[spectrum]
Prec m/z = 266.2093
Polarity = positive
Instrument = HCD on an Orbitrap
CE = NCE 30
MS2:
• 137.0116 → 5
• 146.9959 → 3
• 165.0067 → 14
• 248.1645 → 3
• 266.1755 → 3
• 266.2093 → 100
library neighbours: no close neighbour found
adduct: [M+Na]+
candidate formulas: C14H29NO2 (+1.0 ppm)
formula: C14H29NO2
rdbe: 1
class: Organic oxygen compounds > Organooxygen compounds > Alcohols and polyols
smiles: CC(=O)NCCCCCCCCCC(C)(C)O
